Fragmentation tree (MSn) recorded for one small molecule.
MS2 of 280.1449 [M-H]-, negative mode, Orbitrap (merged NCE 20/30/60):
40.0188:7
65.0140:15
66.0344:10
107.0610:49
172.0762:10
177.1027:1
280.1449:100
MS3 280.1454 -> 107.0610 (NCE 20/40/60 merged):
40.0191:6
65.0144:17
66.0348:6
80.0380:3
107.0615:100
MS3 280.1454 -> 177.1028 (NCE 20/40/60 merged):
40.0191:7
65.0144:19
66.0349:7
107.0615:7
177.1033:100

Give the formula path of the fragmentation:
C17H18N3O- -(C11H11NO)-> C6H7N2-
Q: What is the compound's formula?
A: C17H19N3O
Q: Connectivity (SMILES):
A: O=C(NC(c1ccccc1)C1CC1)c1cc(C2CC2)[nH]n1
